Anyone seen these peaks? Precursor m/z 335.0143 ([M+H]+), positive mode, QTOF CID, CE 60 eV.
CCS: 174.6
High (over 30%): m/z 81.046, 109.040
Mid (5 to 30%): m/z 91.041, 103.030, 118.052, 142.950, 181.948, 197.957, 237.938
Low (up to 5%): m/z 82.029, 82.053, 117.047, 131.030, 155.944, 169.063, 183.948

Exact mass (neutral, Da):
334.0065
Best-matching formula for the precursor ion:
C13H12BrN4O2+
What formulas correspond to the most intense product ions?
237.938 C8H3BrN2O2+; 142.950 C5H4Br+; 82.053 C4H6N2+; 81.046 C4H5N2+
Composition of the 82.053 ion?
C4H6N2+
Determine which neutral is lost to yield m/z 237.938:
C5H9N2
What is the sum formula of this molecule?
C13H11BrN4O2
How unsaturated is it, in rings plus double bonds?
10
Moieties:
methoxy, benzene ring, pyrazole, aryl bromide
Predicted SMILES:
COc1ccc(Br)cc1-c1noc(-c2ccnn2C)n1
